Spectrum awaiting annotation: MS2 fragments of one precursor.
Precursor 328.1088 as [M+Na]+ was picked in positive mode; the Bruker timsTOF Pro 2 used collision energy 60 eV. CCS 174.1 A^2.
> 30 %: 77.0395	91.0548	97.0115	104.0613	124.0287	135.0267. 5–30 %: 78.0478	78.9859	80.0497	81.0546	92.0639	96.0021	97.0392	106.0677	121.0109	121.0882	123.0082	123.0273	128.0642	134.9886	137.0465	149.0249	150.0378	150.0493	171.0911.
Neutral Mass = 305.1198
Formula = C15H19N3O2S
Rdbe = 8
Smiles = n1conc1CN(C)C(=O)C1(c2cccs2)CCCCC1
Name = N-methyl-N-[(1,2,4-oxadiazol-3-yl)methyl]-1-(thiophen-2-yl)cyclohexane-1-carboxamide
